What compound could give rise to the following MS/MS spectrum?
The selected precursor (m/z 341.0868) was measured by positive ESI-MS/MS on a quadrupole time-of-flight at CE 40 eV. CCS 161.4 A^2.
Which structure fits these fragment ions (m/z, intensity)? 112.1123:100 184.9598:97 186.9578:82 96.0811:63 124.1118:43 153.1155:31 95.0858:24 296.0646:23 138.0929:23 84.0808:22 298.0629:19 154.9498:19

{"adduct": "[M+H]+", "formula": "C15H21BrN2O2", "smiles": "C(Oc1cccc(Br)c1)C(=O)N1CCCC(C(C)N)C1", "name": "1-[3-(1-aminoethyl)piperidin-1-yl]-2-(3-bromophenoxy)ethan-1-one"}
